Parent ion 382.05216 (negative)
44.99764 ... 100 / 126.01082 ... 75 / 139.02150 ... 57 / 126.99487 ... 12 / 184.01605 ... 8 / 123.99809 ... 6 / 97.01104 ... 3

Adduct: [M+HCOO]-
Formula: C16H16ClNO3S
Smiles: C(Cc1ccc(C(C)=O)s1)NC(=O)COc1ccc(Cl)cc1
Instrument: Orbitrap ID-X
Collision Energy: 60% (normalized)
